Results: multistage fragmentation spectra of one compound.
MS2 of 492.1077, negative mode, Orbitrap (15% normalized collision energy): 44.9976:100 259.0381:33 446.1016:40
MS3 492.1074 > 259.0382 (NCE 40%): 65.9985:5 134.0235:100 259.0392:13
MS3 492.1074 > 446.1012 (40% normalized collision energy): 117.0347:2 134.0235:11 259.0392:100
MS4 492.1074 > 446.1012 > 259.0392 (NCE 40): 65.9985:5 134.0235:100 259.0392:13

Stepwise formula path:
C24H19ClN5O5- -(CH2O2)-> C23H17ClN5O3- -(C11H9NO2)-> C12H8ClN4O-
What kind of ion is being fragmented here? [M+HCOO]-
Formula: C23H18ClN5O3
Structure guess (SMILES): c1c(Cl)cccc1Cn1cnc2c(cnn2CCNC(=O)c2cc3ccccc3o2)c1=O
